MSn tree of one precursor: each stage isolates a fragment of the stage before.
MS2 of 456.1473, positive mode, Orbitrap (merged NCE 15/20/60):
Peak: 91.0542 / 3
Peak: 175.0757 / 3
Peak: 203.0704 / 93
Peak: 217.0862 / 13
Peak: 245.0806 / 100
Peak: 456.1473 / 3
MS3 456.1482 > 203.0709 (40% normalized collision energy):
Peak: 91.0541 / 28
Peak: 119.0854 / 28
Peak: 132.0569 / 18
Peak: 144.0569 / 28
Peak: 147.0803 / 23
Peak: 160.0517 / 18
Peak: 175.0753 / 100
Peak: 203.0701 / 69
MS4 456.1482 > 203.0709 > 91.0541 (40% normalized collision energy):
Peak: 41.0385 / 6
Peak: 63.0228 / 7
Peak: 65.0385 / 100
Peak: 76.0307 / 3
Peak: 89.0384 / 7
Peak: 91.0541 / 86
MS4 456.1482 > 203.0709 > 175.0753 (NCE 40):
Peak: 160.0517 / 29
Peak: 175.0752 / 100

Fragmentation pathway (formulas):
C24H26NO6S+ -(C12H15NO3S)-> C12H11O3+ -(C5H4O3)-> C7H7+
C24H26NO6S+ -(C12H15NO3S)-> C12H11O3+ -(CO)-> C11H11O2+
1. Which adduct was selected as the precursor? [M+H]+
2. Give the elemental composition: C24H25NO6S
3. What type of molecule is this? Carboxylic acids and derivatives
4. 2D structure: c1(C)c(CCC(=O)NC(CSCc2ccccc2)C(=O)O)c(=O)oc2c(C)c(O)ccc12
5. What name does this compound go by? EiM07-29140
